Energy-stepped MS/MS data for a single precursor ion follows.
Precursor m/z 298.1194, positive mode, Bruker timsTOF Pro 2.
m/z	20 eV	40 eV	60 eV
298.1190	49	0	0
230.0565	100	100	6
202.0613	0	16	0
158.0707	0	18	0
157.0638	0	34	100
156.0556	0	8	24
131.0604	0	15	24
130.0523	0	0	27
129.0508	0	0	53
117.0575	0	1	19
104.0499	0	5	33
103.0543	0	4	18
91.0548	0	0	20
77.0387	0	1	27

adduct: [M+H]+
formula: C16H15N3O3
smiles: O=C(O)c1cc(-c2ccco2)nc2c1cnn2C1CCCC1
